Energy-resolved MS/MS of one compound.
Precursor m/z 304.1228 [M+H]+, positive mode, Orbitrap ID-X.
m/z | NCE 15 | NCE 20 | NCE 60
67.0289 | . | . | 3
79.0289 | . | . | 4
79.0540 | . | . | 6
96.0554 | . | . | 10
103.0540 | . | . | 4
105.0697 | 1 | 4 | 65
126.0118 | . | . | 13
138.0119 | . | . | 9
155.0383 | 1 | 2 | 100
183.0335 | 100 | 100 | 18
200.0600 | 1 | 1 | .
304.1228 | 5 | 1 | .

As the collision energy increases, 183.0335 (C6H7N4OS+) gives way to 155.0383 (C5H7N4S+) as the dominant ion.
fragments	183.0335 C6H7N4OS+; 155.0383 C5H7N4S+; 126.0118 C4H4N3S+; 105.0697 C8H9+
formula	C14H17N5OS
smiles	CC(NC(=O)CSc1nc(N)cc(N)n1)c1ccccc1
